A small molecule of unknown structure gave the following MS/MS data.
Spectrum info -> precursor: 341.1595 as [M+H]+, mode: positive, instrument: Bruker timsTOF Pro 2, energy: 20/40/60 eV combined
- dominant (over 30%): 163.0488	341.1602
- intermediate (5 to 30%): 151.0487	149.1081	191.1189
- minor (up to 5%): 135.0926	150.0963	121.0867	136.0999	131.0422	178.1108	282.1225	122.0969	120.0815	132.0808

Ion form [M+H]+; neutral M computed as 341.1595 - 1.0073 = 340.1522.
Accurate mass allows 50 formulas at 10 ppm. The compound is C16H19F3N4O (+3.3 ppm, 8 rings plus double bonds).
Explained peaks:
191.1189 C11H15N2O+, loss of C5H5F3N2
163.0488 C6H6F3N2+, loss of C10H14N2O
151.0487 C5H6F3N2+, loss of C11H14N2O
Pretty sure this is CC(=O)Nc1c(C)ccc(NCc2nccn2CC(F)(F)F)c1C - formula checks out as C16H19F3N4O.
